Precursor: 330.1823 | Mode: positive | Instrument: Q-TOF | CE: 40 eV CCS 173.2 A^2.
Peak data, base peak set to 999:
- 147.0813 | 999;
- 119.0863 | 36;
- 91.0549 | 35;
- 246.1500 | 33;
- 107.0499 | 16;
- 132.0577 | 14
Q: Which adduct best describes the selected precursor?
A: [M+H]+
Q: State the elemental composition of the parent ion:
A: C18H24N3O3+
Q: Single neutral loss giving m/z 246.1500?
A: C3H4N2O
Q: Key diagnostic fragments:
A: 91.0549 = benzyl/tropylium
Q: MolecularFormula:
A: C18H23N3O3
Q: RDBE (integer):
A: 9
Q: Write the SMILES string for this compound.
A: Cc1noc(C2C(C)OCCN2CCc2ccc3c(c2)CCO3)n1
